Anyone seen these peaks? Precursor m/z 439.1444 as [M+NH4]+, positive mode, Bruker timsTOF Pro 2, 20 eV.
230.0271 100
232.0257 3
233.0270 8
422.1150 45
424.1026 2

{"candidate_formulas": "C22H19N3O4S (+2.2 ppm), C19H18ClF2N5O2 (-2.7 ppm), C12H22F3N5O4S2 (+9.6 ppm); 209 CHNOPSFCl formulas within 10 ppm", "formula": "C22H19N3O4S", "smiles": "CNC(=O)C1CN(C(=O)c2cccc(NC(=O)c3cccs3)c2)c2ccccc2O1"}
